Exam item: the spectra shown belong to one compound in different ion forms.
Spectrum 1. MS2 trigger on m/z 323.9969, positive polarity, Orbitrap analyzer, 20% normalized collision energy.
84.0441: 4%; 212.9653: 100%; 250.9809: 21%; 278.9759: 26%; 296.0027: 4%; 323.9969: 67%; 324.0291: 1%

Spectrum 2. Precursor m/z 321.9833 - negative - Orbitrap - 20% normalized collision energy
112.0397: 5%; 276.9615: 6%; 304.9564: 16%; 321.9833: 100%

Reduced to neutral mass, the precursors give 322.9896 from 323.9969 as [M+H]+; 322.9906 from 321.9833 as [M-H]-.
formula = C12H10BrN3O3
fragments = from the [M+H]+ precursor, 296.0027 C11H11BrN3O2+; 278.9759 C11H8BrN2O2+; 250.9809 C10H8BrN2O+; 212.9653 C7H6BrN2O+; 84.0441 C4H6NO+
smiles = O=C1CCC(N2Cc3cc(Br)cnc3C2=O)C(=O)N1
name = 3-(3-bromo-7-oxo-5,7-dihydro-6H-pyrrolo[3,4-b]pyridin-6-yl)piperidine-2,6-dione
